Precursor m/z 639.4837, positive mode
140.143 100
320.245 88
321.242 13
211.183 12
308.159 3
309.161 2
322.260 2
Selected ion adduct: [2M+H]+. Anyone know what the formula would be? C17H29N5O. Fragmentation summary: 320.245 C17H30N5O+, 140.143 C9H18N+. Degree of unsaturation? 6. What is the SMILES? CC(C)C(C(=O)NCCn1cnnc1C1CC1)N1CCCCC1. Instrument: Bruker timsTOF Pro 2. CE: 20/40/60 eV combined.
